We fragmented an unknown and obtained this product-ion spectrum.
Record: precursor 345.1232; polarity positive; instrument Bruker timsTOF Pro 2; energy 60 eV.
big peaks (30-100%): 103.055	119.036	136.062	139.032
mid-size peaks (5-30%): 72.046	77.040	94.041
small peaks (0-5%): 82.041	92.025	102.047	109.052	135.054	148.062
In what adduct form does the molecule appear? [M+H]+. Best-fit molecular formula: C16H17ClN6O. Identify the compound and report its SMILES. CC(NC(=O)CCn1cnc2c(N)ncnc21)c1cccc(Cl)c1.
